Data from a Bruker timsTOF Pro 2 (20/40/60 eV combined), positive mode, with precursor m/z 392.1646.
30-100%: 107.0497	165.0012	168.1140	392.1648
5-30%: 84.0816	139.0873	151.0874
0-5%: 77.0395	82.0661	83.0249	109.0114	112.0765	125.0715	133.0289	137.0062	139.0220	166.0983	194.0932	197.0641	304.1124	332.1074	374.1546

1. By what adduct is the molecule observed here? [M+H]+
2. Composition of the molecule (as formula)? C19H25N3O4S
3. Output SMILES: Cc1noc(C2CCCN(C(=O)Cc3ccc(S(=O)(=O)C(C)C)cc3)C2)n1
4. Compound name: 1-[3-(3-methyl-1,2,4-oxadiazol-5-yl)piperidin-1-yl]-2-[4-(propane-2-sulfonyl)phenyl]ethan-1-one
